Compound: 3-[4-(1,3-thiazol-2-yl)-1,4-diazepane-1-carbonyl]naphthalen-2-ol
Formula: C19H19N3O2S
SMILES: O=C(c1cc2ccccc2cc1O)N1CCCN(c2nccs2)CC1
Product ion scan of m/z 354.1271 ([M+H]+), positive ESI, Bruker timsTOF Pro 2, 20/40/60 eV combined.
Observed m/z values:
171.0446 (1.00)[C11H7O2+] 184.0910 (0.78)[C8H14N3S+] 115.0547 (0.66)[C9H7+] 354.1276 (0.62)[C19H20N3O2S+] 141.0489 (0.13)[C6H9N2S+] 113.0171 (0.10)[C4H5N2S+] 127.0330 (0.09)[C5H7N2S+] 143.0496 (0.08)[C10H7O+]
